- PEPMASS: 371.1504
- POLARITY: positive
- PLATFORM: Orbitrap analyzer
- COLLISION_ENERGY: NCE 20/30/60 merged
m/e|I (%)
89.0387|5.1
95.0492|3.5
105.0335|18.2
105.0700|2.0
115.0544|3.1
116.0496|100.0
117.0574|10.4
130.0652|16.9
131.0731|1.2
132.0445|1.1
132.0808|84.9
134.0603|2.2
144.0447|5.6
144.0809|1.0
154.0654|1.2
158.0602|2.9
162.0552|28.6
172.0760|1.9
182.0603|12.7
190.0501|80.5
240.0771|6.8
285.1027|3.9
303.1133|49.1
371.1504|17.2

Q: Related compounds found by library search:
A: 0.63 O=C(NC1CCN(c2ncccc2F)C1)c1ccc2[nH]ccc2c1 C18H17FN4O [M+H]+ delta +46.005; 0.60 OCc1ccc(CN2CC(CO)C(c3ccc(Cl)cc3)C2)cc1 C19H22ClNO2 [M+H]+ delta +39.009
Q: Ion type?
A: [M+H]+
Q: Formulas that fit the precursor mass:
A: C22H18N4O2 (+0.4 ppm), C17H21F3N4S (-2.1 ppm), C19H19FN4O3 (-2.7 ppm), C10H21F2N8O3P (-3.0 ppm); 45 CHNOPSFCl formulas within 5 ppm
Q: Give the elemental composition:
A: C22H18N4O2
Q: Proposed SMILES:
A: c1ccc(-c2nc(C(=O)N3CC(n4cccn4)Cc4ccccc43)co2)cc1
